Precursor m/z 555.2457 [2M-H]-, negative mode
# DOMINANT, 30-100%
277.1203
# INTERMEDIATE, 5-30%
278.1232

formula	C14H18N2O4
fragments	277.1203 C14H17N2O4-
instrument	Bruker timsTOF Pro 2
collision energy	20 eV
ccs	226.8
